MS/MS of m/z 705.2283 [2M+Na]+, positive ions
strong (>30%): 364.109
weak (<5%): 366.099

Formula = C18H19N3O2S
Fragments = 364.109 C18H19N3NaO2S+
Instrument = Bruker timsTOF Pro 2
Collision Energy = stepped 20/40/60 eV
Ccs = 253.7
